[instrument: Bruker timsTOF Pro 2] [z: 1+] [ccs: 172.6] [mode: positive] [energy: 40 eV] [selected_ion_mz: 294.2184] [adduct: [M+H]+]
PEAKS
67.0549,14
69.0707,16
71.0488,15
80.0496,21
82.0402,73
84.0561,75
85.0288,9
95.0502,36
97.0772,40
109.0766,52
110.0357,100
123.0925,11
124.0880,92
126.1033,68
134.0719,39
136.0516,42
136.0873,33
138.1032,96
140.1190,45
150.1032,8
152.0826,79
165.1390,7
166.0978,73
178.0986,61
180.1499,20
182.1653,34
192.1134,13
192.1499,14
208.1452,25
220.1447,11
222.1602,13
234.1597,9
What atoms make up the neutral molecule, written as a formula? C16H27N3O2
Inferred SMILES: CC(C)Cn1ncc(NC(=O)CCC2CCO2)c1C(C)C
